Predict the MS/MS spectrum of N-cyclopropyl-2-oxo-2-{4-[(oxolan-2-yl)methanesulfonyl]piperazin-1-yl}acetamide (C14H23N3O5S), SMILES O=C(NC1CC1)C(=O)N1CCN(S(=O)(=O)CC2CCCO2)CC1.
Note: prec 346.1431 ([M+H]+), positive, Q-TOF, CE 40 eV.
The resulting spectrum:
67.054:92[C5H7+] 69.070:14[C5H9+] 71.049:35[C4H7O+] 71.061:13[C3H7N2+] 83.061:34[C4H7N2+] 85.066:29[C5H9O+] 85.076:73[C4H9N2+] 87.092:41[C4H11N2+] 111.056:12[C5H7N2O+] 113.071:100[C5H9N2O+] 129.066:21[C5H9N2O2+] 149.026:14[C5H9O3S+] 149.038:26 153.139:57 197.130:46 217.103:12
